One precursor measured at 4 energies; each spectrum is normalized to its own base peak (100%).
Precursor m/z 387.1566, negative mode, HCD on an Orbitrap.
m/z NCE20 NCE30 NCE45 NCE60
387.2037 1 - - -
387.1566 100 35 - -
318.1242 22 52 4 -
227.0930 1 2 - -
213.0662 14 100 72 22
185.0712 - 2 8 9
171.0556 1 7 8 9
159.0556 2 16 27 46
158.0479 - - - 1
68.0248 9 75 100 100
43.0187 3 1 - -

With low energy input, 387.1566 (C21H19N6O2-) is the prominent product ion; with high energy input, 68.0248 (C2H2N3-) is.
{"adduct": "[M-H]-", "formula": "C21H20N6O2", "smiles": "O=C(CCCc1nc(=O)c2ccccc2[nH]1)Nc1ccc(Cn2cncn2)cc1"}
